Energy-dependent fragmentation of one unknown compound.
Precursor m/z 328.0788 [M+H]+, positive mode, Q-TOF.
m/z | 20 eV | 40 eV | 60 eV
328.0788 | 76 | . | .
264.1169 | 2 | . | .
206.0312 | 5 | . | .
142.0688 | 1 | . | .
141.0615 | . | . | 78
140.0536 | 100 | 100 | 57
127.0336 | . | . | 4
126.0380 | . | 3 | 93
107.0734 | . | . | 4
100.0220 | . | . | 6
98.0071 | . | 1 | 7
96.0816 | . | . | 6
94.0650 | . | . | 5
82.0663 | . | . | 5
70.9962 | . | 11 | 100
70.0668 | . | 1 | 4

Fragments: 141.0615 C7H11NS+; 140.0536 C7H10NS+; 126.0380 C6H8NS+
Formula: C13H17N3O3S2
Smiles: CC(C)c1nc(CS(=O)(=O)Cc2noc(C3CC3)n2)cs1
